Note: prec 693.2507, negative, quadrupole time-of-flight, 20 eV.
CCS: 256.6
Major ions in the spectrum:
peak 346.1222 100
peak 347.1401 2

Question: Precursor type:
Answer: [2M-H]-
Question: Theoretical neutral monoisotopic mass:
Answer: 347.1281
Question: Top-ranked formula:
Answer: C17H18FN3O4
Question: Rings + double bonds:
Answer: 10
